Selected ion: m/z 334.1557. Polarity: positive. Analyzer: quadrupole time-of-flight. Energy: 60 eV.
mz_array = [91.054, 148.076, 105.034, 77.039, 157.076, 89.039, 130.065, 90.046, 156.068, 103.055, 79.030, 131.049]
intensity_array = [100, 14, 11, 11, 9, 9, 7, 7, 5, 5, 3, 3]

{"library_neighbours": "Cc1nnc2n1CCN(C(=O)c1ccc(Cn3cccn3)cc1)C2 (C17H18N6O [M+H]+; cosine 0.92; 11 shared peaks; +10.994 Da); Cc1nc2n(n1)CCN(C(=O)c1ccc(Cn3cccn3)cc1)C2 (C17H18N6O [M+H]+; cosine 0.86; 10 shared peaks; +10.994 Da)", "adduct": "[M+H]+", "formula": "C20H19N3O2", "smiles": "c1(C(=O)N2CCOc3ccccc3C2)ccc(Cn2cccn2)cc1"}
